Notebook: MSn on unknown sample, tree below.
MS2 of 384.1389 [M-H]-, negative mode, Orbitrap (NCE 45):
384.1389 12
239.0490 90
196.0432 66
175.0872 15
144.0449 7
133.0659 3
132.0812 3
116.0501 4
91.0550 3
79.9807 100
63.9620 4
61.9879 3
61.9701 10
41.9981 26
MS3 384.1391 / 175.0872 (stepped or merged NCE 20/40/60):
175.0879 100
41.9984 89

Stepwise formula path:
C20H22N3O3S-, minus C10H11NO2S gives C10H11N2O-
So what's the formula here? C20H23N3O3S
Tentative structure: c12ccccc1CN(C)CC2NC(=O)c1cc2c(c(S(N)(=O)=O)c1)CCC2
Compound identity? N-(2-methyl-1,2,3,4-tetrahydroisoquinolin-4-yl)-7-sulfamoyl-2,3-dihydro-1H-indene-5-carboxamide
